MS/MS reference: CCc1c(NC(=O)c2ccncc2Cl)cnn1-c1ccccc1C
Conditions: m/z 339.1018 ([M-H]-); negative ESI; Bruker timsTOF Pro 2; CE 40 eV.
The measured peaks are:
Strong (30-100%): 111.9956 [C5H3ClN-]
Medium (5-30%): 171.0915 [C11H11N2-] 183.0922 [C12H11N2-]
Weak (0-5%): 156.0811 [C11H10N-] 162.0356 212.0276
CCS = 184.4
